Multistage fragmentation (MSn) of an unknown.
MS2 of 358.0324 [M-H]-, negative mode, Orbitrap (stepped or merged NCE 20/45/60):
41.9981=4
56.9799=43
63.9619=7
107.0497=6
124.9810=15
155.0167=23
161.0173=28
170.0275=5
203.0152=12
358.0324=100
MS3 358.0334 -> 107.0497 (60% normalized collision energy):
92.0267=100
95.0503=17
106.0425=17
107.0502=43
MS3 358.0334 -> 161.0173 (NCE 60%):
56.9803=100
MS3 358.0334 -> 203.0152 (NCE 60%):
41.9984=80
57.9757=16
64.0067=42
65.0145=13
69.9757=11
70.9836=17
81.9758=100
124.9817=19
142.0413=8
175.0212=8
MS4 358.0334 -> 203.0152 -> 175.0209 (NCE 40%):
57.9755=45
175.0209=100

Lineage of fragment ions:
C16H12N3O3S2- -(C8H7NO3S)-> C8H5N2S-
Provide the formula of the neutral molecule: C16H13N3O3S2. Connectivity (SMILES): Cc1ccc(S(=O)(=O)NC(=O)c2csc(-c3ccccn3)n2)cc1.
